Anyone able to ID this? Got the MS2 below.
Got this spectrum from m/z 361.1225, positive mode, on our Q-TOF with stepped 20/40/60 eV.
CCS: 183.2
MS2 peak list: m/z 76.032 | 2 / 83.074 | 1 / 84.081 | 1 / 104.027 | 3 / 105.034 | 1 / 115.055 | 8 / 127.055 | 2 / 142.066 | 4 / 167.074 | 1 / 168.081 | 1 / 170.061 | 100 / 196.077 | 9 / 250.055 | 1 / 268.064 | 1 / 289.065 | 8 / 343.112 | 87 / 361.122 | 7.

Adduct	[M+H]+
Neutral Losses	H2O (water) to 343.112
Formula	C18H20N2O4S
Groups	amide, alcohol, sulfonamide, benzene ring, piperidine
Smiles	O=C(Nc1ccccc1)c1cccc(S(=O)(=O)N2CCCC(O)C2)c1
